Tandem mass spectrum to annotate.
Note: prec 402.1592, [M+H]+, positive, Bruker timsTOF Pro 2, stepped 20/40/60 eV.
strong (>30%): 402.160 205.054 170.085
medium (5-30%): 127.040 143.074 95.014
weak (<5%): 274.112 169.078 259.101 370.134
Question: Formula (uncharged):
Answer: C21H24ClN3O3
Question: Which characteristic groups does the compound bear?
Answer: ester; amide; methoxy; benzene ring; pyrazole; aryl chloride
Question: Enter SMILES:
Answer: COC(=O)C1(C(=O)N2Cc3cnn(-c4ccccc4Cl)c3CC(C)(C)C2)CC1
